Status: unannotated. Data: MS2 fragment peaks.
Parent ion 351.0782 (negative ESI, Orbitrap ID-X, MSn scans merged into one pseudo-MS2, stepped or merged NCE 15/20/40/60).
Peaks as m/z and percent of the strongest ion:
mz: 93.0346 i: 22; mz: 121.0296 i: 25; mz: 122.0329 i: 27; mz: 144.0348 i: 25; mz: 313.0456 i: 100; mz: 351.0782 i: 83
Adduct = [M+Cl]-
Formula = C16H17ClN4O
Smiles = O=C(NCc1ccc(Cl)cc1)NC1CN(c2ccccn2)C1
